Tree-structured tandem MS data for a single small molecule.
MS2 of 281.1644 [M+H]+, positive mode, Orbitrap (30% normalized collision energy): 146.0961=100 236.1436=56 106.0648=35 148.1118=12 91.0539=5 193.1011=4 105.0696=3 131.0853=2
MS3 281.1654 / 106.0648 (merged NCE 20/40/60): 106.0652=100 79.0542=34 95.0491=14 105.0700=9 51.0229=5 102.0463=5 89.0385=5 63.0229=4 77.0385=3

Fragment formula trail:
C18H21N2O+, minus C11H13NO gives C7H8N+
- From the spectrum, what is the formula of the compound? C18H20N2O
- Which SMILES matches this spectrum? C1CCN(C(=O)C(N)c2ccccc2)Cc2ccccc21
